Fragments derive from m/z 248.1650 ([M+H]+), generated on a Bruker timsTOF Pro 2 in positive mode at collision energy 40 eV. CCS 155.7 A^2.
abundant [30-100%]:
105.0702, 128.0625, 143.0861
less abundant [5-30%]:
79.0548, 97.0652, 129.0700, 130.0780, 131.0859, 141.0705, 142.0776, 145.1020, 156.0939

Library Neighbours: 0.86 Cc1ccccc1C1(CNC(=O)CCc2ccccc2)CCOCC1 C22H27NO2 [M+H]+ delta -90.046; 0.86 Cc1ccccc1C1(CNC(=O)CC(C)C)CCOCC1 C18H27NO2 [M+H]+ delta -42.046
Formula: C15H21NO2
Fragments: 156.0939 C12H12+; 145.1020 C11H13+; 143.0861 C11H11+; 142.0776 C11H10+; 141.0705 C11H9+; 129.0700 C10H9+; 128.0625 C10H8+; 105.0702 C8H9+
Smiles: CC(=O)NCC1(c2ccccc2C)CCOCC1
